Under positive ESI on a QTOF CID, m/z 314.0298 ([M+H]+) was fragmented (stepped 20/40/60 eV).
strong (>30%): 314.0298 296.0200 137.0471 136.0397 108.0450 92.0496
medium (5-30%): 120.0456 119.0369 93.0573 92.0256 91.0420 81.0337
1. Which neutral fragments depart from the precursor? H2O (water) to 296.0200
2. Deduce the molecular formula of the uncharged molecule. C13H9F2NO4S
3. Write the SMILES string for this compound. O=C(O)c1ccc(NS(=O)(=O)c2cc(F)cc(F)c2)cc1
4. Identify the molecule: 4-(3,5-difluorobenzenesulfonamido)benzoic acid
